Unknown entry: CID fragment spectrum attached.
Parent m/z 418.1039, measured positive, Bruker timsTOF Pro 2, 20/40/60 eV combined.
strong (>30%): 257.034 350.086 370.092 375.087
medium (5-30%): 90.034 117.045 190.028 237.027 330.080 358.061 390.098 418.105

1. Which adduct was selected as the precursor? [M+H]+
2. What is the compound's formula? C18H11F4N7O
3. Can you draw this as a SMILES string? O=C(Nc1cccc(-c2nnn[nH]2)c1)c1cnn(-c2ccc(F)cc2)c1C(F)(F)F
